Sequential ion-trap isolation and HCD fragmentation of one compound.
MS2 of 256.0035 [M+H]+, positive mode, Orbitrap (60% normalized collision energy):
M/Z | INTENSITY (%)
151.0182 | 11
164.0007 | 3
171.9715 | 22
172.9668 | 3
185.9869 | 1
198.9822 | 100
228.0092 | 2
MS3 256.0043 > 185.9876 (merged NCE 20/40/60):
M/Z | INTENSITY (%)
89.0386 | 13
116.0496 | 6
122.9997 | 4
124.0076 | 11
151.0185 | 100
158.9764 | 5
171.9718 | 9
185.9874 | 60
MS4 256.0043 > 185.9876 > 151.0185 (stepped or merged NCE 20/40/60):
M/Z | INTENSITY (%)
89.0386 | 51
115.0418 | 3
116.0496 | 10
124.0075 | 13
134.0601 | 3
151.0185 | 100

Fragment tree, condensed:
C10H8Cl2N3O+ -(C2H2N2O)-> C8H6Cl2N+ -(Cl)-> C8H6ClN+
- Anyone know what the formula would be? C10H7Cl2N3O
- Output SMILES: O=C1CN2Cc3c(ccc(Cl)c3Cl)NC2=N1
- Name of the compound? anagrelide
